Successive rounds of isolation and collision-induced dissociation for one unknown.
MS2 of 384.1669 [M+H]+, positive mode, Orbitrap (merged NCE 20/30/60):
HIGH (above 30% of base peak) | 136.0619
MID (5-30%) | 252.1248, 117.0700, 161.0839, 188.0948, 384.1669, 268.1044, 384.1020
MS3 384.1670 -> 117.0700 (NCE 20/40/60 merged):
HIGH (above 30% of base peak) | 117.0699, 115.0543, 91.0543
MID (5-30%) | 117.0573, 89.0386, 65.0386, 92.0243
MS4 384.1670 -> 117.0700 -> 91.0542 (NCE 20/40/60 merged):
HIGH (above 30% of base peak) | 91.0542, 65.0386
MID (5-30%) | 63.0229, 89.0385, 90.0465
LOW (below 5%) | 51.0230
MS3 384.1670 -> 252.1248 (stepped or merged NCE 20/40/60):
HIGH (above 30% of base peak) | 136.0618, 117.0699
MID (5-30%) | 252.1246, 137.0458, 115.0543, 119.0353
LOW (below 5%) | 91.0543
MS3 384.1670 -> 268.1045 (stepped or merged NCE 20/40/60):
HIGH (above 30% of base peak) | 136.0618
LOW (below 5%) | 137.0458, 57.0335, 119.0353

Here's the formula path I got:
C19H22N5O4+ -(C10H13N5O4)-> C9H9+ -(C2H2)-> C7H7+
C19H22N5O4+ -(C5H8O4)-> C14H14N5+
C19H22N5O4+ -(C9H8)-> C10H14N5O4+
Q: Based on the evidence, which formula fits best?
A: C19H21N5O4
Q: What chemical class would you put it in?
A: Nucleosides, nucleotides, and analogues > Purine nucleosides
Q: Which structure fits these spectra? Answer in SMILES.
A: C1CC(Nc2ncnc3c2ncn3C2OC(CO)C(O)C2O)c2ccccc21
